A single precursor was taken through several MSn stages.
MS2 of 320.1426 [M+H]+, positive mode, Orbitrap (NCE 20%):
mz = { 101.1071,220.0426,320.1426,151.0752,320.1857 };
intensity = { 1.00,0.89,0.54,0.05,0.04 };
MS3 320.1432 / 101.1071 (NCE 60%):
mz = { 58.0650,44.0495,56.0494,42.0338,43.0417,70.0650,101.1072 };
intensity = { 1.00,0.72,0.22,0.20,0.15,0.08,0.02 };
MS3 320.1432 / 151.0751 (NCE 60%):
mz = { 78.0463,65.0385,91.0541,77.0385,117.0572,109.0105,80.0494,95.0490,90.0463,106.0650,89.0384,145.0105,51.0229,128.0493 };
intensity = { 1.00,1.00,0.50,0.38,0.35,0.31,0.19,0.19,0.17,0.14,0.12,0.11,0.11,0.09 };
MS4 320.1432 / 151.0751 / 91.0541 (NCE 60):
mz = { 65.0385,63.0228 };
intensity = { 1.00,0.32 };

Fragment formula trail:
C16H22N3O2S+, minus C11H9NO2S gives C5H13N2+
C16H22N3O2S+, minus C7H11N3S gives C9H11O2+, minus C2H4O2 gives C7H7+
Formula: C16H21N3O2S. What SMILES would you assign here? c1cccc2c1NC(=O)C(CC(=O)N1CCN(C)CC1)CS2.
